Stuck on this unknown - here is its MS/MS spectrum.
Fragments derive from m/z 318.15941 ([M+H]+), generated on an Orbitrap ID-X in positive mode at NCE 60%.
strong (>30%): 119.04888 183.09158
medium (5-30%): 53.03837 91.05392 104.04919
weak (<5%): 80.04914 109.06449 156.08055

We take [M+H]+, so the intact neutral weighs 318.15941 - 1.0073 = 317.1521 Da.
Of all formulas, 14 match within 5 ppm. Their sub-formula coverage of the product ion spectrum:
C10H17F2N9O -0.9 ppm, 100%
C20H19N3O -2.1 ppm, 100%
C13H16FN9 +2.7 ppm, 77%
Rather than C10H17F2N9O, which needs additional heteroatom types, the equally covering C20H19N3O is selected (-2.1 ppm, RDBE 13).
Annotated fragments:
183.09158 C12H11N2+, loss of C8H9NO
119.04888 C8H7O+, loss of C12H13N3
104.04919 C7H6N+, loss of C13H14N2O
91.05392 C7H7+, loss of C13H13N3O
Product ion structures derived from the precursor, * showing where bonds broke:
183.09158 *CCc1cnc(-c2ccccc2)nc1
119.04888 *C(=O)c1ccccc1C
91.05392 *c1ccccc1C
These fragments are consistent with 2-methyl-N-(2-(2-phenylpyrimidin-5-yl)ethyl)benzamide, C20H19N3O (Cc1ccccc1C(=O)NCCc1cnc(-c2ccccc2)nc1).
